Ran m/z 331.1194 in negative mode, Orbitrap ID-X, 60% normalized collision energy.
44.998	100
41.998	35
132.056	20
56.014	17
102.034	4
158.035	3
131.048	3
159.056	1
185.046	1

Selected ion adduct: [M-H]-. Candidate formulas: C11H26ClN2O5P (-0.3 ppm), C19H16N4O2 (-2.0 ppm), C10H18FN8O2P (-2.3 ppm); 34 CHNOPSFCl formulas within 5 ppm. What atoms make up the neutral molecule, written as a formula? C19H16N4O2. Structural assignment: c1(C(=O)NC(C)Cc2nc(-c3ccccc3)no2)cccc(C#N)c1.
